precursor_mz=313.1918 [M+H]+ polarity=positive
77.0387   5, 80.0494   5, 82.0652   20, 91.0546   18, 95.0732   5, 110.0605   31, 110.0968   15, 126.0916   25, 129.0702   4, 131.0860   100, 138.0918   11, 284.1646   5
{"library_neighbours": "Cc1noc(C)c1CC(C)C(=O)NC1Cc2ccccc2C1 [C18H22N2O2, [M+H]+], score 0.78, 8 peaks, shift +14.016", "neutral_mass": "312.1838", "formula": "C19H24N2O2", "diagnostic_ions": "91.0546 = benzyl/tropylium, 77.0387 = phenyl", "groups": "amide; benzene ring", "smiles": "CCc1noc(CC)c1CNC(=O)C1CCc2ccccc2C1", "instrument": "Bruker timsTOF Pro 2", "collision_energy": "40 eV", "ccs": "172.6"}
